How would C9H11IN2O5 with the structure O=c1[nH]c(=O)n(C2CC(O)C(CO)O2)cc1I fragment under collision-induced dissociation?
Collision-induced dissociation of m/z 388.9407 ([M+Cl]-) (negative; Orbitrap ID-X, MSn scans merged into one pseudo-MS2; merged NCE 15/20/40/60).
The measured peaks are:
# s (over 30%)
41.998 [CNO-]; 236.916 [C4H2IN2O2-]; 352.963 [C9H10IN2O5-]
# m (5 to 30%)
126.905 [I-]
# w (up to 5%)
82.017 [C3H2N2O-]; 110.012 [C4H2N2O2-]; 388.940
